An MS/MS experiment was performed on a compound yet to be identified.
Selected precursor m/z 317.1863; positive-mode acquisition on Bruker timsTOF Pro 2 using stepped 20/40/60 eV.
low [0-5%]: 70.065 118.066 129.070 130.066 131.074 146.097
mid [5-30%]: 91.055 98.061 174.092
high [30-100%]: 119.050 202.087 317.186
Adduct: [M+H]+
Formula: C18H24N2O3
Smiles: CC1CN(C(=O)c2cccc(CN3CCCC3=O)c2)CCCO1
